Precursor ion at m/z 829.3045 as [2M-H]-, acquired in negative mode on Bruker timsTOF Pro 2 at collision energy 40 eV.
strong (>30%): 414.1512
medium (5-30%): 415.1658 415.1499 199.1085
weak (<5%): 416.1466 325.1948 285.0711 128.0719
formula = C21H25N3O4S
smiles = Cc1ccc(-c2nc(CC(=O)N(C)CC(=O)N3CCC(C(=O)O)CC3)cs2)cc1
